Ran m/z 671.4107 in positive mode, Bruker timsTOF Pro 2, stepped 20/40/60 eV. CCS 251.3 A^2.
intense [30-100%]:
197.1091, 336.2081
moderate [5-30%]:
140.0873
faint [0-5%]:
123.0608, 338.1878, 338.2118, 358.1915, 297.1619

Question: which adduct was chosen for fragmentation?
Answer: [2M+H]+
Question: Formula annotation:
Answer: C18H26FN3O2
Question: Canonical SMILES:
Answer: CC1CCCCC1NC(=O)NCC(=O)NCCc1ccc(F)cc1
Question: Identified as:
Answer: N-[2-(4-fluorophenyl)ethyl]-2-{[(2-methylcyclohexyl)carbamoyl]amino}acetamide
